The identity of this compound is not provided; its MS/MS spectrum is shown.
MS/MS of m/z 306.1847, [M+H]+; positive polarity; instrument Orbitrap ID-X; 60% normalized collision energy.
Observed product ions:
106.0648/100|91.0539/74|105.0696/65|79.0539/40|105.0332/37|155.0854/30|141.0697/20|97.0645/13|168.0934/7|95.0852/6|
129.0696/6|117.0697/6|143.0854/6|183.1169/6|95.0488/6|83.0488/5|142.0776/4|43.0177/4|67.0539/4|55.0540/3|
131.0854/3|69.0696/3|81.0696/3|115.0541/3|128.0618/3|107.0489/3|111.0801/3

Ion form [M+H]+; neutral M computed as 306.1847 - 1.0073 = 305.1774.
With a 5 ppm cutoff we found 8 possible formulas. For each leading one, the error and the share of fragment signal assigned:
C13H27N3O3S +0.4 ppm, 19%
C11H21F2N7O -0.5 ppm, 80%
C21H23NO -1.8 ppm, 100%
C16H23F4N +2.5 ppm, 65%
C14H20FN7 +3.3 ppm, 85%
Second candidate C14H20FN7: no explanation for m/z 97.0645. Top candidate C21H23NO: C6H9O+.
The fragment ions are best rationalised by C21H23NO (delta -1.8 ppm, RDBE 11).
Which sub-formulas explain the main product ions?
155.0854 C12H11+, loss of C9H13NO
106.0648 C7H8N+, loss of C14H16O
105.0696 C8H9+, loss of C13H15NO
91.0539 C7H7+, loss of C14H17NO; benzyl/tropylium
79.0539 C6H7+, loss of C15H17NO
Everything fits 7a-methyl-1,3-diphenyloctahydro-4H-isoindol-4-one, C21H23NO, SMILES C1CC(=O)C2C(c3ccccc3)NC(c3ccccc3)C2(C)C1.
